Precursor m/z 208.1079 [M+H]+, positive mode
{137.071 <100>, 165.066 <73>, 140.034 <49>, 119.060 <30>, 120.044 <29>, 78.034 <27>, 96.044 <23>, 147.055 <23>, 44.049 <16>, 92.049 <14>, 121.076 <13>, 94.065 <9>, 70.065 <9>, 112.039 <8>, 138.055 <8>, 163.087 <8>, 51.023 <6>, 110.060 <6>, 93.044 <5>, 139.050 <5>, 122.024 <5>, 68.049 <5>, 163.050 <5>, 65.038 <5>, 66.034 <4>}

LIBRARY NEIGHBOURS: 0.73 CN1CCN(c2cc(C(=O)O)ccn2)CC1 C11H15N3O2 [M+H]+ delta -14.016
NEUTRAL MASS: 207.1008
FORMULA: C10H13N3O2
FRAGMENTS: 165.066 C8H9N2O2+, 137.071 C7H9N2O+, 119.060 C7H7N2+, 96.044 C5H6NO+, 78.034 C5H4N+
SMILES: N1(c2ccc(C(=O)O)cn2)CCNCC1
INSTRUMENT: Orbitrap ID-X
COLLISION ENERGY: NCE 60
